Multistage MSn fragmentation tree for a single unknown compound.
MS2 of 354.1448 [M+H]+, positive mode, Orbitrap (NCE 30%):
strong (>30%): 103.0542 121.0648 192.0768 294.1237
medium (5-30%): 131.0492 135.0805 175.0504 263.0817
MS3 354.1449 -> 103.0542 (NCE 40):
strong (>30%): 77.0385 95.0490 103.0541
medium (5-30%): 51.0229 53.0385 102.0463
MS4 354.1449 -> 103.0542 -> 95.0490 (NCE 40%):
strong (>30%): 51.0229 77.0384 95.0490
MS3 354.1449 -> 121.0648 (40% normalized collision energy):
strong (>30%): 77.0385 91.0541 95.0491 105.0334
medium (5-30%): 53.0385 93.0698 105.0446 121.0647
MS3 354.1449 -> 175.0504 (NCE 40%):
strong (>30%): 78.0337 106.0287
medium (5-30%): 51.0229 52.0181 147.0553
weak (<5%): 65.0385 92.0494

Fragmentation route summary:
C19H20N3O4+ -(C11H13N3O4)-> C8H7+
C19H20N3O4+ -(C11H11N3O3)-> C8H9O+
C19H20N3O4+ -(C10H13NO2)-> C9H7N2O2+
Provide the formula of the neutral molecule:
C19H19N3O4
Please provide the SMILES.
COC(=O)C(Cc1ccccc1)NC(=O)c1cc(C)nc2onc(C)c12
